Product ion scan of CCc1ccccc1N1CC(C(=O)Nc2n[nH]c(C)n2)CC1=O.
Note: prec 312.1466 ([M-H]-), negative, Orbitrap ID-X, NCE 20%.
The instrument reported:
97.0515 21 C3H5N4-
179.0569 65 C7H7N4O2-
214.0867 19 C13H12NO2-
312.1462 100 C16H18N5O2-
